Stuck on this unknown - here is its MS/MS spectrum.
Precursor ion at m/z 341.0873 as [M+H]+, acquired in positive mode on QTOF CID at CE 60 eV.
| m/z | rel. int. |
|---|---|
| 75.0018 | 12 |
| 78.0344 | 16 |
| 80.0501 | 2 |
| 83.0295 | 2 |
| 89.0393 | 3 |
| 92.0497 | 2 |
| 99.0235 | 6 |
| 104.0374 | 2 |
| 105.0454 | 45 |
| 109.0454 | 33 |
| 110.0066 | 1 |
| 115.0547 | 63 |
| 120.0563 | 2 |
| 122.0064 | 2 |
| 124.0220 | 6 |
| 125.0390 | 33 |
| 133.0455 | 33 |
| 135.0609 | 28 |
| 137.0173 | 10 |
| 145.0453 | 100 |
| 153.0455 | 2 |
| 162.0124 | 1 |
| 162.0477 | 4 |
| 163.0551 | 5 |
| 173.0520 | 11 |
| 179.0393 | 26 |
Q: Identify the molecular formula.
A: C17H13FN4OS
Q: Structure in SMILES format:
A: O=C(Nc1nnc(-c2ccccn2)s1)C1CC1c1ccc(F)cc1
Q: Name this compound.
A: 2-(4-fluorophenyl)-N-[5-(pyridin-2-yl)-1,3,4-thiadiazol-2-yl]cyclopropane-1-carboxamide
